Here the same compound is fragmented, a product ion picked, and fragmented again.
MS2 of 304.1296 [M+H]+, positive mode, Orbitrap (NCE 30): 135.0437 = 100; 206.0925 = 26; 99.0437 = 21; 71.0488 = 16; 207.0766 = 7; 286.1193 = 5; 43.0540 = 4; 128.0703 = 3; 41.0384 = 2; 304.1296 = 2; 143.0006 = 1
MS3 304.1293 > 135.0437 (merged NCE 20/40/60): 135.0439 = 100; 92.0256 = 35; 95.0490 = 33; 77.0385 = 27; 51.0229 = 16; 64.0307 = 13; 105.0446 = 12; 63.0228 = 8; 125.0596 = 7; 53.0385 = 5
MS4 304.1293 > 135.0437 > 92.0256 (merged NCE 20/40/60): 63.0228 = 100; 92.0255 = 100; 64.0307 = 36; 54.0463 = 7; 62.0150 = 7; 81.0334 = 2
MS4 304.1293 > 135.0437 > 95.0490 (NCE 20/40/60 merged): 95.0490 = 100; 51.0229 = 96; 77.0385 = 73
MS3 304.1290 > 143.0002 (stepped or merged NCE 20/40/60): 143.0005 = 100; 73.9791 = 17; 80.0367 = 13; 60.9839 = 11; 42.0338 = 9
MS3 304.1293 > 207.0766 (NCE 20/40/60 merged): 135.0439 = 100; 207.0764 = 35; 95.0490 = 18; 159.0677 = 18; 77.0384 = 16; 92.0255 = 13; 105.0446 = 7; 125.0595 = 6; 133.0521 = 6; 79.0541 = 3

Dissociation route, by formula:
C15H18N3O4+ -(C7H17N2O2)-> C8HNO2+
{"formula": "C15H17N3O4", "smiles": "c1(CNC(=O)C2CCOC2)noc(-c2ccc(OC)cc2)n1", "name": "N-{[5-(4-METHOXYPHENYL)-1,2,4-OXADIAZOL-3-YL]METHYL}OXOLANE-3-CARBOXAMIDE"}
